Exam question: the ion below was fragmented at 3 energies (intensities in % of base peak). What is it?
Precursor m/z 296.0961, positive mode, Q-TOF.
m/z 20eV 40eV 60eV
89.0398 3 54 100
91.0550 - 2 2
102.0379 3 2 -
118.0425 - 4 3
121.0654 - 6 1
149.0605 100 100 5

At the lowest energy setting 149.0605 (C9H9O2+) is the base peak; at the highest, 89.0398 (C7H5+) is.
{"adduct": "[M+H]+", "fragments": "149.0605 C9H9O2+, 89.0398 C7H5+", "formula": "C14H17NO4S", "smiles": "COCc1ccc(C(=O)NC2(C(=O)O)CCSC2)cc1"}
